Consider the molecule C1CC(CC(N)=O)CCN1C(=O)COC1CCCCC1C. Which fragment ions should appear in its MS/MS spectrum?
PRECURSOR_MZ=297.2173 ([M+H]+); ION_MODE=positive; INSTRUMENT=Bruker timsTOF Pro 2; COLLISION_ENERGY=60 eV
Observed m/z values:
126.092 (268, C7H12NO+), 112.076 (27, C6H10NO+), 97.064 (20, C6H9O+), 91.056 (51, C7H7+), 84.081 (24, C5H10N+), 83.050 (170, C5H7O+), 82.065 (999, C5H8N+), 81.071 (44, C6H9+), 81.035 (27, C5H5O+), 80.050 (75, C5H6N+)
CCS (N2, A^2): 175.2
